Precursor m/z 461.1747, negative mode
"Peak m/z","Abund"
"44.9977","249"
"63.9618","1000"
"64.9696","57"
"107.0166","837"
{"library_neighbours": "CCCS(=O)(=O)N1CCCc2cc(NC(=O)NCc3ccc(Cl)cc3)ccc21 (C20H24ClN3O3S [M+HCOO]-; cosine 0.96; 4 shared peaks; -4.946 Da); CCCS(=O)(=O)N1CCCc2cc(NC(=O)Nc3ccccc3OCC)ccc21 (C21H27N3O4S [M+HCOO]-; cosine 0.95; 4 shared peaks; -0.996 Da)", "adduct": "[M+HCOO]-", "candidate_formulas": "C14H32N4O6S2 (+0.4 ppm), C22H28N2O4S (-1.2 ppm), C17H31F2O7P (-2.5 ppm), C14H27ClF2N6O4 (+3.5 ppm); 69 CHNOPSFCl formulas within 5 ppm", "formula": "C22H28N2O4S", "fragments": "107.0166 C3H7O2S-, 64.9696 HO2S-, 63.9618 O2S-", "groups": "amide, aniline nitrogen, sulfonamide, benzene ring", "smiles": "CCCS(=O)(=O)N1CCCc2cc(NC(=O)Cc3ccc(OCC)cc3)ccc21", "instrument": "Orbitrap ID-X", "collision_energy": "NCE 60"}
